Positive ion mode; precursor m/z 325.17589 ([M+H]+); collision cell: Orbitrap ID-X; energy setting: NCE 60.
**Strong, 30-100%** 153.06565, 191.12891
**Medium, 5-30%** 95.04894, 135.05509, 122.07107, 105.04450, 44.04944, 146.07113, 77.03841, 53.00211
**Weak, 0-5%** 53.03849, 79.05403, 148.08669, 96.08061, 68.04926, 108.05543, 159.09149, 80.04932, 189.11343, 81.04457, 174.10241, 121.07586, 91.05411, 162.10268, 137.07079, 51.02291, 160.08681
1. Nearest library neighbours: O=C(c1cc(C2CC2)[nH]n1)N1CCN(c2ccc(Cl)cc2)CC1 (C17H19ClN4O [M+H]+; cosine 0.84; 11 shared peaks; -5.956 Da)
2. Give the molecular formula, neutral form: C17H20N6O
3. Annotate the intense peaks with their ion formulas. 191.12891 C10H15N4+; 135.05509 C7H7N2O+; 122.07107 C6H8N3+; 105.04450 C6H5N2+; 95.04894 C6H7O+
4. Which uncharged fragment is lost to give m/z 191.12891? C7H6N2O
5. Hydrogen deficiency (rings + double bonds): 11
6. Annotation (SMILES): O=C(c1cc(C2CC2)[nH]n1)N1CC2CN(c3ncccn3)CC2C1
